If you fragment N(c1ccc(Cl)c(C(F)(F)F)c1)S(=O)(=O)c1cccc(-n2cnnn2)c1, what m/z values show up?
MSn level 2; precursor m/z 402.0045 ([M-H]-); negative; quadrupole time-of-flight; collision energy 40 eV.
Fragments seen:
**STRONG [>30%]** 116.0381
**MEDIUM [5-30%]** 192.9911 / 193.9994
**WEAK [<5%]** 115.0302 / 149.9985 / 234.0483 / 274.0605 / 310.0360
CCS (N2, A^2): 180.2
